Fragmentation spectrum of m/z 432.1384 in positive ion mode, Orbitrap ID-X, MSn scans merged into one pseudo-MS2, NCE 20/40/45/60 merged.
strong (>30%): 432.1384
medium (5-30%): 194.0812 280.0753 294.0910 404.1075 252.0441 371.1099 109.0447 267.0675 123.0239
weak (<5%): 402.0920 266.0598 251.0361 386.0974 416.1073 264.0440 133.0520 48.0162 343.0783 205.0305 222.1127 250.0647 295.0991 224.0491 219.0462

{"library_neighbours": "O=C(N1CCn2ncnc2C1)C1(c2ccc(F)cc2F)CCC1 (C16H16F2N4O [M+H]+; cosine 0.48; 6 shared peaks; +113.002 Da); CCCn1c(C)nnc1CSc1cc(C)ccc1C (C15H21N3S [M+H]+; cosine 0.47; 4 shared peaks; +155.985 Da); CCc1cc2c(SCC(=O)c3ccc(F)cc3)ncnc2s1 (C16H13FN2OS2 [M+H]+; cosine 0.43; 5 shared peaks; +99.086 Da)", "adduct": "[M+H]+", "formula": "C21H22FN3O4S", "neutral_losses": "C2H4 (ethylene) to 404.1075", "diagnostic_ions": "109.0447 = fluorobenzyl", "smiles": "C(C)n1c(SCC(=O)c2ccc(F)cc2)nnc1-c1cc(OC)c(OC)c(OC)c1"}
